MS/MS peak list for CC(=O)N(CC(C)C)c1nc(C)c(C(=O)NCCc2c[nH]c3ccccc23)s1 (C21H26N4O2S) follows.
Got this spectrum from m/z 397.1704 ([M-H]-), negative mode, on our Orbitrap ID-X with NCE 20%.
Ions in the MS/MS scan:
-----
41.9979[16] [CNO-]
70.9953[4]
169.0792[11] [C8H13N2S-]
185.0706[23] [C11H9N2O-]
211.0894[9] [C10H15N2OS-]
289.1329[4]
355.1576[100] [C19H23N4OS-]
-----
